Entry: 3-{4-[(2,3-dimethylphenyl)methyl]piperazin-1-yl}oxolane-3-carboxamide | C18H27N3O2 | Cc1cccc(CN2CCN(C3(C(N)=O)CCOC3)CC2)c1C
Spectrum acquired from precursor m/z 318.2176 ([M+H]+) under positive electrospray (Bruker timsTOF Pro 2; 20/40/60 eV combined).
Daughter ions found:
{"mz": [77.0392, 84.0686, 91.0548, 103.0547, 104.0624, 117.0704, 119.0860, 153.1030, 154.1102, 198.1244, 273.1972, 318.2184],
 "abundance": [2, 3, 14, 3, 4, 5, 93, 4, 2, 5, 10, 100]}
CCS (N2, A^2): 173.6
